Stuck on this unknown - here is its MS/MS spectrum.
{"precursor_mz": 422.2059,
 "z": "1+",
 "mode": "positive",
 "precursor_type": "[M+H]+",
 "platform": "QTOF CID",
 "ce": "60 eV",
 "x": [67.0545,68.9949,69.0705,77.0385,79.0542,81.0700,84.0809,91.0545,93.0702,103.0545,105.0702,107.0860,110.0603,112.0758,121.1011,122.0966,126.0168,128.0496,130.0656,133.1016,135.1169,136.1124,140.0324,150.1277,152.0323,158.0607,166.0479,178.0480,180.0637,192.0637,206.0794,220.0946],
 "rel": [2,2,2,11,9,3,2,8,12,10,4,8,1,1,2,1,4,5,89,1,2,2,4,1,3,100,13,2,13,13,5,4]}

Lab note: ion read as [M+H]+, so M = 422.2059 - 1.0073 = 421.1986 Da.
Taking C22H26F3N3O2 from the 111 candidates at 10 ppm (+2.2 ppm error, RDBE 10).
Working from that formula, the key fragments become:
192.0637 C8H9F3NO+, loss of C14H18N2O
180.0637 C7H9F3NO+, loss of C15H18N2O
166.0479 C6H7F3NO+, loss of C16H20N2O
130.0656 C9H8N+, loss of C13H19F3N2O2
93.0702 C7H9+, loss of C15H18F3N3O2
Structure: Cn1ccc2cc(C(=O)N3CCC(C4CCCN(C(=O)C(F)(F)F)C4)CC3)ccc21 (C22H26F3N3O2).
